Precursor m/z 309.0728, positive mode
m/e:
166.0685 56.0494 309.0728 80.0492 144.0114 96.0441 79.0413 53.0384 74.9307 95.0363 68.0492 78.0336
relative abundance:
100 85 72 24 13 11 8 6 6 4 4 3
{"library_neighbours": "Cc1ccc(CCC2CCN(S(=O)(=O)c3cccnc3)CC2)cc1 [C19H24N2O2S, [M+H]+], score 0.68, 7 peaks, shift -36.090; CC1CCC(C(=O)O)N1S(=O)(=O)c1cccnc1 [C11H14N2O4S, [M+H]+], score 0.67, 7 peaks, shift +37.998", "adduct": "[M+H]+", "candidate_formulas": "C14H16N2O2S2 (+0.7 ppm), C13H12N2O7 (+3.5 ppm), C11H14F6OS (-4.6 ppm), C12H21O3PS2 (-4.7 ppm); 39 CHNOPSFCl formulas within 5 ppm", "formula": "C14H16N2O2S2", "smiles": "O=S(=O)(c1cccnc1)N1CCC(c2ccsc2)CC1", "instrument": "Orbitrap ID-X, MSn scans merged into one pseudo-MS2", "collision_energy": "merged NCE 20/30/40/60"}
